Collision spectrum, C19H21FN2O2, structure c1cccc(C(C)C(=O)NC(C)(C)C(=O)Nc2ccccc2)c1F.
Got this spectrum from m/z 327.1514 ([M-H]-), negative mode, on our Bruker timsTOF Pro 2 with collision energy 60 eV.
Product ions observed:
up to 5%: 160.0767 [C10H10NO-] | 5 to 30%: 131.0381 [C8H5NO-], 146.0608 [C9H8NO-], 177.1033 [C10H13N2O-] | over 30%: 92.0511
Collision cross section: 182.4
